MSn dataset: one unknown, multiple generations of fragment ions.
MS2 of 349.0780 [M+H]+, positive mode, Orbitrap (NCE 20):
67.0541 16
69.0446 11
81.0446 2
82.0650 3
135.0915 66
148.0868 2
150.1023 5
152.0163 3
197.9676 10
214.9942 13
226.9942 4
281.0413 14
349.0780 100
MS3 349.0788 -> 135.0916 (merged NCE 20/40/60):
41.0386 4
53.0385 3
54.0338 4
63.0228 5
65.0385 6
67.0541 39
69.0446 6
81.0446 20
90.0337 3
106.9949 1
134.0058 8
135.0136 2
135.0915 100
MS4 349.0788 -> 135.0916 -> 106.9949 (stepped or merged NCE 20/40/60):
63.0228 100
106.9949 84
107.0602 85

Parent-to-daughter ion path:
C15H17N4O2S2+ -(C7H6N2O2S2)-> C8H11N2+
Formula: C15H16N4O2S2
Smiles: O=S(=O)(NC1CC(Cn2cccn2)C1)c1cnc2ccsc2c1
